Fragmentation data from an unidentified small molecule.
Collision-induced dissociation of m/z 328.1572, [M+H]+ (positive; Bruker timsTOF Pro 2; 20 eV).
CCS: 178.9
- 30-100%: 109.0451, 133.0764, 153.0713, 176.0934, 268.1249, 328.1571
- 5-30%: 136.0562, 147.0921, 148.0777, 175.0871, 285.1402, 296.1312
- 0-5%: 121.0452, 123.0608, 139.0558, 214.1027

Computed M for [M+H]+: 328.1572 - 1.0073 = 327.1499
Within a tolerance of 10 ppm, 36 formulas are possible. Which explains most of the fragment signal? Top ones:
C17H18FN5O +1.2 ppm, 98%
C14H19F2N5O2 -2.3 ppm, 86%
C15H23FN3O2P -3.9 ppm, 69%
C16H23ClFN3O -4.4 ppm, 67%
C14H22FN5OS -9.1 ppm, 81%
Fragment-based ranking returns C17H18FN5O; error = +1.2 ppm, RDBE = 11.
Subformula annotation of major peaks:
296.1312 C16H15FN5+, loss of methanol (CH4O)
176.0934 C8H10N5+, loss of C9H9FO
153.0713 C9H10FO+, loss of C8H9N5
148.0777 C9H10NO+, loss of C8H9FN4
139.0558 C8H8FO+, loss of C9H11N5
136.0562 C8H7FN+, loss of C9H12N4O
123.0608 C8H8F+, loss of C9H11N5O
121.0452 C8H6F+, loss of C9H13N5O
109.0451 C7H6F+, loss of C10H13N5O; fluorobenzyl
Putative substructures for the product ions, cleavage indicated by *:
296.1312 *C(CNc1nnnn1-c1ccc(C)cc1)c1ccc(F)cc1
176.0934 *Nc1nnnn1-c1ccc(C)cc1
153.0713 *CC(OC)c1ccc(F)cc1
148.0777 *NCC(OC)c1ccc(*)cc1
Identification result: N-[2-(4-fluorophenyl)-2-methoxyethyl]-1-(4-methylphenyl)-1H-1,2,3,4-tetrazol-5-amine (C17H18FN5O) with SMILES COC(CNc1nnnn1-c1ccc(C)cc1)c1ccc(F)cc1.
